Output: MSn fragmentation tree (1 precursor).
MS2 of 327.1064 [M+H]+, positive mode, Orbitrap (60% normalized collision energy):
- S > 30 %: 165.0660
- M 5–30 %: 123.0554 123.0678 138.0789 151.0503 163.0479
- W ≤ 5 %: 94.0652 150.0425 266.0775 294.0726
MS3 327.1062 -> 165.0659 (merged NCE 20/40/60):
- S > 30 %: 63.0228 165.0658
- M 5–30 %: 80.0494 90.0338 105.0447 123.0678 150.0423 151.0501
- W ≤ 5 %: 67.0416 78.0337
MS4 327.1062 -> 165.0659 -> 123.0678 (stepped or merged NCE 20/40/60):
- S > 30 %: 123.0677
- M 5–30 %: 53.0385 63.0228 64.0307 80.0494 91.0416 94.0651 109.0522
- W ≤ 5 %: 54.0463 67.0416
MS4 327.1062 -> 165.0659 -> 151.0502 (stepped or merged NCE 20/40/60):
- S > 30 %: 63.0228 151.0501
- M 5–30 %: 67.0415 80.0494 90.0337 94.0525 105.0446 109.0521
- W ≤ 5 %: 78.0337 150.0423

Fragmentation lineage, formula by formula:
C14H14F3N4O2+ -(C6H5F3N2)-> C8H9N2O2+ -(CNO)-> C7H9NO+
C14H14F3N4O2+ -(C6H5F3N2)-> C8H9N2O2+ -(CH2)-> C7H7N2O2+
Formula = C14H13F3N4O2
Smiles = COc1cc(CNC(=O)c2cc(C(F)(F)F)nc(C)n2)ccn1
